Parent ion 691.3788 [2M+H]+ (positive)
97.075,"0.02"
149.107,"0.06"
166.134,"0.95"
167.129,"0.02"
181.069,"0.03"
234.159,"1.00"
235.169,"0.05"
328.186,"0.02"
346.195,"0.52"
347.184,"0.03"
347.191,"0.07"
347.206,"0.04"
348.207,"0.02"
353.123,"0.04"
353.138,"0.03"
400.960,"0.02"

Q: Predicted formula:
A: C19H24FN3O2
Q: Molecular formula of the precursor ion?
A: C38H49F2N6O4+
Q: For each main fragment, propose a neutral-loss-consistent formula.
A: 234.159 C13H20N3O+, 166.134 C9H16N3+, 149.107 C9H13N2+
Q: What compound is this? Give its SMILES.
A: C1CCC(c2cc(C)[nH]n2)CN1C(=O)CCCOc1cccc(F)c1
Q: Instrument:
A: Bruker timsTOF Pro 2
Q: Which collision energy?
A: 60 eV
Q: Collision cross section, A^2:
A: 243.2
